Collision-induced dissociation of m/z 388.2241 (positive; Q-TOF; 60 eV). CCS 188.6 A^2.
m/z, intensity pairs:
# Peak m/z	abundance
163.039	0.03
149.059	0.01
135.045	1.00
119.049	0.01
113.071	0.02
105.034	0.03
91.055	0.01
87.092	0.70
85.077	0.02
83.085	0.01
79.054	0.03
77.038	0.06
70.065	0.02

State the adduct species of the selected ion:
[M+H]+
So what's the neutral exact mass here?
387.2158
Composition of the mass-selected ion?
C21H30N3O4+
Give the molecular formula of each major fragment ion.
135.045 C8H7O2+, 87.092 C4H11N2+, 77.038 C6H5+
Peak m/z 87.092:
C4H11N2+
The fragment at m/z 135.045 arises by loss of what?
C13H23N3O2
Diagnostic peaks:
135.045 = methylenedioxybenzyl or methoxybenzoyl; 77.038 = phenyl
From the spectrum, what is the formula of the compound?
C21H29N3O4
Unsaturation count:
9
functional_groups:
amide, urea, benzene ring, piperazine
Enter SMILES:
O=C(CCc1ccc2c(c1)OCO2)N1CCN(C(=O)NC2CCCCC2)CC1
